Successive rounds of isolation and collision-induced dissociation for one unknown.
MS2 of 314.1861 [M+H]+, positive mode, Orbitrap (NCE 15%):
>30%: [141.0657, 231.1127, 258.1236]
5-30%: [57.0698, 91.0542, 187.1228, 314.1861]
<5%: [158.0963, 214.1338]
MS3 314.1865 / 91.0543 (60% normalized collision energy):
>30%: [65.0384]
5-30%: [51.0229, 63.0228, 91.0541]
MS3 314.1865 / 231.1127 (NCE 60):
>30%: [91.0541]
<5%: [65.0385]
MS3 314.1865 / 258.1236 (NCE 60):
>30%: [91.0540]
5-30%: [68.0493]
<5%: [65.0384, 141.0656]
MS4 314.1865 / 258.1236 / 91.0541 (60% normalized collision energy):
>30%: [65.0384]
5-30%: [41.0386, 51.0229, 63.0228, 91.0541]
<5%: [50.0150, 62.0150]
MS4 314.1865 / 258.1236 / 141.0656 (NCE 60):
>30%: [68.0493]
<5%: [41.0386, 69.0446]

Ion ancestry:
C18H24N3O2+, minus C11H17N3O2 gives C7H7+
C18H24N3O2+, minus C5H9N gives C13H15N2O2+
C18H24N3O2+, minus C4H8 gives C14H16N3O2+, minus C7H9N3O2 gives C7H7+
{"formula": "C18H23N3O2", "smiles": "CC(C)(C)OC(=O)N1CC2CC1C(C#N)N2Cc1ccccc1"}
